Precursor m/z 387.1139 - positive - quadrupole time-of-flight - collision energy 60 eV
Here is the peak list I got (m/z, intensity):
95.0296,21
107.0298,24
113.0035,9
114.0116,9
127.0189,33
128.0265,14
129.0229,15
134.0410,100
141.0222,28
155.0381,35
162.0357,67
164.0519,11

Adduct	[M+H]+
Precursor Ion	C18H17ClFN6O+
Formula	C18H16ClFN6O
Rdbe	13
Groups	amide; aniline nitrogen; benzene ring; pyridine; piperazine; aryl fluoride; aryl chloride
Smiles	O=C(c1cn(-c2ccc(F)cc2)nn1)N1CCN(c2ccncc2Cl)CC1
